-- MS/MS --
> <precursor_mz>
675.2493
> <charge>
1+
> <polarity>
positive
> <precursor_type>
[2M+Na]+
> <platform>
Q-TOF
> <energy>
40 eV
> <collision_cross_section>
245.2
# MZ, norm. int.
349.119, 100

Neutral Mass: 326.1300
Formula: C15H22N2O4S
